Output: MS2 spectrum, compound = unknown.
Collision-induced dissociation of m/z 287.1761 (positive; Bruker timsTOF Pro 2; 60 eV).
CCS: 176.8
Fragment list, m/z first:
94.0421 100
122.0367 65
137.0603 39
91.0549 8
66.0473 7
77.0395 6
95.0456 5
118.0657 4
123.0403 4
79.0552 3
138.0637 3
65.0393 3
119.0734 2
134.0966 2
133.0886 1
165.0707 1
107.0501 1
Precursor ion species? [M+H]+. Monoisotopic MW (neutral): 286.1681. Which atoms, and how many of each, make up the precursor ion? C17H23N2O2+. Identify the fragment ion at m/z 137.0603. C8H9O2+. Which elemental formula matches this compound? C17H22N2O2. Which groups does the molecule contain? phenol; methoxy; secondary amine; aniline nitrogen; benzene ring. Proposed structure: COc1ccc(CNCc2cccc(N(C)C)c2)cc1O.
